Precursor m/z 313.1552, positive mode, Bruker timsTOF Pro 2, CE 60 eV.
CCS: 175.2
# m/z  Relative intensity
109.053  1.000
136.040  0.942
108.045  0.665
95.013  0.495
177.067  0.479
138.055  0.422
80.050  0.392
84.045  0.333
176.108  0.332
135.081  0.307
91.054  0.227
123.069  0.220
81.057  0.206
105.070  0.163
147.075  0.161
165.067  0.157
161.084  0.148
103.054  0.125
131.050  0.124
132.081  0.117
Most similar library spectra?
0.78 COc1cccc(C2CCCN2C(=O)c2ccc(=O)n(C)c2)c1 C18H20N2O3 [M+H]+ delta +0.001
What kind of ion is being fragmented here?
[M+H]+
Formulas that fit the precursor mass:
C10H22ClFN6O2 (+0.8 ppm), C13H23F3N2OS (-1.3 ppm), C18H20N2O3 (+1.7 ppm), C15H24ClF3O (+3.7 ppm), C16H17FN6 (-6.2 ppm); 37 CHNOPSFCl formulas within 10 ppm
Elemental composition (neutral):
C18H20N2O3
Label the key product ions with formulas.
177.067 C9H9N2O2+; 138.055 C7H8NO2+; 136.040 C7H6NO2+; 109.053 C6H7NO+; 108.045 C6H6NO+
Compound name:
5-(7-methoxy-2,3,4,5-tetrahydro-1H-2-benzazepine-2-carbonyl)-1-methyl-1,2-dihydropyridin-2-one
Structure, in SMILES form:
c1c(OC)ccc2c1CCCN(C(=O)c1ccc(=O)n(C)c1)C2
